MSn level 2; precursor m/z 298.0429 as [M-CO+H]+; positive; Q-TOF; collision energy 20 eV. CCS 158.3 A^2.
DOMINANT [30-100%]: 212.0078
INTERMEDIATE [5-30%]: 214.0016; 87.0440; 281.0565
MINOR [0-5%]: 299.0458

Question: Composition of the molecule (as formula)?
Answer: C14H16BrNO3
Question: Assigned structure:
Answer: O=C(NC1(c2cccc(Br)c2)CC1)C1COCCO1
